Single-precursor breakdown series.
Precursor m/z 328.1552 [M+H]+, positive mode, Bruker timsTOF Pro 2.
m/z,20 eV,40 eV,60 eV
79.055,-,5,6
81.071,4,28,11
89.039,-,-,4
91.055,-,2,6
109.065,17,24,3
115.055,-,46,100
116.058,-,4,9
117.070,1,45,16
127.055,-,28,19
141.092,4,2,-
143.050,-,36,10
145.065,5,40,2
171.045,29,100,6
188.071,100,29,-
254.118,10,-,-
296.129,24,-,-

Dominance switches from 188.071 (C11H10NO2+) to 115.055 (C9H7+) across the collision energy range.
FORMULA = C19H21NO4
SMILES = COC(=O)CC1(NC(=O)c2cccc(-c3ccoc3)c2)CCCC1
